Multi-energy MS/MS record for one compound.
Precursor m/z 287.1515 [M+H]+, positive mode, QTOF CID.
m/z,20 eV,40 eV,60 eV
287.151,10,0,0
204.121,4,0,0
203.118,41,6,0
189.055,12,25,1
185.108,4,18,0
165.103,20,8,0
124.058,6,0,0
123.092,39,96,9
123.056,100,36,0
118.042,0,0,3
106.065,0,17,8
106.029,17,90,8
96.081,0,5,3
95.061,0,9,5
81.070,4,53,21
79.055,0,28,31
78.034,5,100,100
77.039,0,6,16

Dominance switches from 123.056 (C6H7N2O+) to 78.034 (C5H4N+) across the collision energy range.
Major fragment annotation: 203.118 C12H15N2O+, 185.108 C12H13N2+, 165.103 C9H13N2O+, 123.092 C7H11N2+, 123.056 C6H7N2O+, 106.065 C7H8N+, 106.029 C6H4NO+, 81.070 C6H9+
Candidate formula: C15H18N4O2
In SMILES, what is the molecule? Cc1nc(C2(NC(=O)c3ccccn3)CCCCC2)no1
Compound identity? N-[1-(5-methyl-1,2,4-oxadiazol-3-yl)cyclohexyl]pyridine-2-carboxamide
